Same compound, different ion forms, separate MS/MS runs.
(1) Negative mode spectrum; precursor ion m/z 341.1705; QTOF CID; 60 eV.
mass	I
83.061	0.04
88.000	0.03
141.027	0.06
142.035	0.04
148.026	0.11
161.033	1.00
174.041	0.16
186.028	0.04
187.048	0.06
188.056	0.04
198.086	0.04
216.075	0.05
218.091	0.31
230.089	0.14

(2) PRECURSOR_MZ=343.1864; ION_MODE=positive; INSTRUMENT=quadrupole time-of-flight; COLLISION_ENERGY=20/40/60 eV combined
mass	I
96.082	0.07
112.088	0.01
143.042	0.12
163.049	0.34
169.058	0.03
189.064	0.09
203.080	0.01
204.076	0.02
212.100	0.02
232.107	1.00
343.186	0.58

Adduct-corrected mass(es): 342.1778 from 341.1705 as [M-H]-; 342.1791 from 343.1864 as [M+H]+.
Question: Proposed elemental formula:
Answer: C15H21F3N6
Question: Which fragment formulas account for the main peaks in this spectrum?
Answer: from the [M+H]+ precursor, 232.107 C10H13F3N3+; 189.064 C8H8F3N2+; 163.049 C6H6F3N2+; 143.042 C6H5F2N2+; 96.082 C6H10N+
Question: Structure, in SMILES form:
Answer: CC(C)n1ncnc1CN1CCCC(c2ncc(C(F)(F)F)[nH]2)C1
